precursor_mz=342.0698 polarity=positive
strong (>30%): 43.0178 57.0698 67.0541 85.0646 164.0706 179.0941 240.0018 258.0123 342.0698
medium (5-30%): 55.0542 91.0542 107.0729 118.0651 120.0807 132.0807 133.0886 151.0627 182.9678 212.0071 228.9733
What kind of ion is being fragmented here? [M+H]+
Monoisotopic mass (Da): 341.0627
Write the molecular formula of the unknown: C15H20BrNO3
Canonical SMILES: CCN(c1cc(Br)cc(C(=O)O)c1C)C1CCOCC1
Which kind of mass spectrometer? Orbitrap ID-X, MSn scans merged into one pseudo-MS2
CE: merged NCE 20/30/40/60
